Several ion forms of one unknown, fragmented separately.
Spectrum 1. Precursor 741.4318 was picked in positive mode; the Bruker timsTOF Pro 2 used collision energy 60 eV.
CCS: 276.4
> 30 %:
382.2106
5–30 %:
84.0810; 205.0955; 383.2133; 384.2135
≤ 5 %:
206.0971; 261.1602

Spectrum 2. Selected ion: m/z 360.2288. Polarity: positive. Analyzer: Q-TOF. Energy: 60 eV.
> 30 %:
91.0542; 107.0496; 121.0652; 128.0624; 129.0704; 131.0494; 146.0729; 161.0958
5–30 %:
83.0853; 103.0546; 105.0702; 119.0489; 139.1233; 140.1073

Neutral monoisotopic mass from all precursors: 359.2213 from 741.4318 as [2M+Na]+, 359.2215 from 360.2288 as [M+H]+.
MolecularFormula:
C20H29N3O3
What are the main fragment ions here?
from the [M+H]+ precursor, 161.0958 C11H13O+; 131.0494 C9H7O+; 121.0652 C8H9O+; 107.0496 C7H7O+; 91.0542 C7H7+
Can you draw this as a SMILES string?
c1cc(OC)ccc1C1CCN(C(=O)NC2CCC(C(=O)NC)CC2)C1
